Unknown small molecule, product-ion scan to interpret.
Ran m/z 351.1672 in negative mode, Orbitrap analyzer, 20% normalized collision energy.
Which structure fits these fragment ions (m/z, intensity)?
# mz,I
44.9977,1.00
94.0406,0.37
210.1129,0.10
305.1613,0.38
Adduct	[M+HCOO]-
Formula	C15H22N4O3
Groups	amide; lactam; alcohol; pyrazole
Smiles	O=C(NC1CCC(CO)CC1)C1CC(=O)N(c2cn[nH]c2)C1
